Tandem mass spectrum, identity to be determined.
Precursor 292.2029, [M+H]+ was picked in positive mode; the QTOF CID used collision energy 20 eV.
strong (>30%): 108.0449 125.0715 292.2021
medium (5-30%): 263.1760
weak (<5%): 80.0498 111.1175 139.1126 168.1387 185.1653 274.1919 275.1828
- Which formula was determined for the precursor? C16H26N3O2+
- What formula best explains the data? C16H25N3O2
- Proposed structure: C1CCCCC(C(CN)C(=O)NCc2ccc[nH]c2=O)C1
